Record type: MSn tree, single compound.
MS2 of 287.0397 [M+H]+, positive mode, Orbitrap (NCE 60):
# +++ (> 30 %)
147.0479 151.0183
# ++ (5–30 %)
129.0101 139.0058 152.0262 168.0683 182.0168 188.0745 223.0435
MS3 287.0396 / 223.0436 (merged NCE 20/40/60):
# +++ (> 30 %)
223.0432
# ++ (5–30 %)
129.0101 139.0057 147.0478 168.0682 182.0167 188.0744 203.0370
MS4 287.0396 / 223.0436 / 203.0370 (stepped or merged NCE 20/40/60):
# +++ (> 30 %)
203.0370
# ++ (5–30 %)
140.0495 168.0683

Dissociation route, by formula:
C12H10ClF2N2O2+, minus CHFO2 gives C11H9ClFN2+, minus FH gives C11H8ClN2+
Formula	C12H9ClF2N2O2
Smiles	Cc1nn(-c2ccccc2Cl)c(C(F)F)c1C(=O)O
